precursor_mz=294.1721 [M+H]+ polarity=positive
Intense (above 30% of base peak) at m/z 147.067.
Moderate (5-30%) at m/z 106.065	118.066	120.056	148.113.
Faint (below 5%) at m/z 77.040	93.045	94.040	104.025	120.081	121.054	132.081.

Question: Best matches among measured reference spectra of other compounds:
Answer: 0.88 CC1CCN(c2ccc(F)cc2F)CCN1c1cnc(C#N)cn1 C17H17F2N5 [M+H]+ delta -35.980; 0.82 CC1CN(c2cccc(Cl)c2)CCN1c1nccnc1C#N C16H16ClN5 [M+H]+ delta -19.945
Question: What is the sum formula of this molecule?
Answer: C17H19N5
Question: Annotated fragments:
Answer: 148.113 C10H14N+, 147.067 C7H7N4+, 132.081 C9H10N+, 120.081 C8H10N+, 120.056 C6H6N3+, 118.066 C8H8N+, 106.065 C7H8N+, 94.040 C4H4N3+
Question: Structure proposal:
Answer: N1(c2ccccc2)CCN(c2cnc(C#N)cn2)C(CC)C1
Question: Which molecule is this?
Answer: 5-(2-ethyl-4-phenylpiperazin-1-yl)pyrazine-2-carbonitrile
Question: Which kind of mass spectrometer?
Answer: Bruker timsTOF Pro 2
Question: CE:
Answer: 40 eV
Question: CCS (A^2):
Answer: 175.9
